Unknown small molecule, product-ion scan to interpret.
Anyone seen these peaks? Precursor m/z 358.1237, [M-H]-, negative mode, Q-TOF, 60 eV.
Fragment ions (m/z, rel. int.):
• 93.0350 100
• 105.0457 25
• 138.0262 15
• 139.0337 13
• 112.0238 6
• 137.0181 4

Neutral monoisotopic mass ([M-H]-): 358.1237 + 1.0073 = 359.1310 Da
Formula: C18H21N3O3S, +1.7 ppm, RDBE 10 (one of 80 candidates at 10 ppm).
Peak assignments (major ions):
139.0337 C6H7N2S-, loss of C12H13NO3
138.0262 C6H6N2S-, loss of C12H14NO3
137.0181 C6H5N2S-, loss of C12H15NO3
112.0238 C5H6NS-, loss of C13H14N2O3
93.0350 C6H5O-, loss of C12H15N3O2S
Fragment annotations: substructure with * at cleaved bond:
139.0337 *Nc1nc2c(s1)CCC2
138.0262 *Nc1nc2c(s1)CCC2
137.0181 *Nc1nc2c(s1)CCC2
93.0350 *Oc1ccccc1
Which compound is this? rac-N-{4H,5H,6H-cyclopenta[d][1,3]thiazol-2-yl}-2-[(3R,4R)-3-hydroxy-4-phenoxypyrrolidin-1-yl]acetamide, C18H21N3O3S, SMILES O=C(CN1CC(O)C(Oc2ccccc2)C1)Nc1nc2c(s1)CCC2.
